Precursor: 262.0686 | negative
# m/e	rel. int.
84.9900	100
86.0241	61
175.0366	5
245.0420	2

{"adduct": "[M-H]-", "candidate_formulas": "C9H17N3O2S2 (-1.3 ppm), C9H9N7O3 (-3.1 ppm), C11H12F3NO3 (-4.0 ppm); 15 CHNOPSFCl formulas within 5 ppm", "formula": "C11H12F3NO3", "precursor_ion": "C11H11F3NO3-", "groups": "carboxylic acid, primary amine, benzene ring, trifluoromethyl", "smiles": "FC(F)(F)Oc1ccc(CC(C)(N)C(=O)O)cc1", "instrument": "Orbitrap ID-X", "collision_energy": "NCE 45"}
